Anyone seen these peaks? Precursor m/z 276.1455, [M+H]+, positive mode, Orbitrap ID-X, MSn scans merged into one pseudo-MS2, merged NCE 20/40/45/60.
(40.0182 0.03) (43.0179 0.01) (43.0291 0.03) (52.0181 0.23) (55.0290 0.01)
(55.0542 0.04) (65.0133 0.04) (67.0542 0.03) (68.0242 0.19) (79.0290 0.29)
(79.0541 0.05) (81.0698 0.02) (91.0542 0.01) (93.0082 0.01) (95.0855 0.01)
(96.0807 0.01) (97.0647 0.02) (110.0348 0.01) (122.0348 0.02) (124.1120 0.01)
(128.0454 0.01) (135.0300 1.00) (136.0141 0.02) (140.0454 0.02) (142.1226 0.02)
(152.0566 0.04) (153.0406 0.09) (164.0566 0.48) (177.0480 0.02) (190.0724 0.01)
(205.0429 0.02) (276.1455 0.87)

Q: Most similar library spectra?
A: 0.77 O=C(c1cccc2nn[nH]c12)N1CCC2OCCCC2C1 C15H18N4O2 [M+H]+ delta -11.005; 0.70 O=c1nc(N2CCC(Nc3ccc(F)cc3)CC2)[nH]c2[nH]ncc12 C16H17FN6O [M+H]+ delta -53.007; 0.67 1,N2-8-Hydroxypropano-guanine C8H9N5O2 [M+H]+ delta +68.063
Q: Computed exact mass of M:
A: 275.1382
Q: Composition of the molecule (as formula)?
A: C13H17N5O2
Q: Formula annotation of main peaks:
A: 164.0566 C6H6N5O+; 152.0566 C5H6N5O+; 135.0300 C5H3N4O+; 79.0541 C6H7+; 67.0542 C5H7+; 55.0542 C4H7+; 40.0182 C2H2N+
Q: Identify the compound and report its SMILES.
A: O=c1[nH]c(N2CCC3(CCCOC3)C2)nc2[nH]ncc12
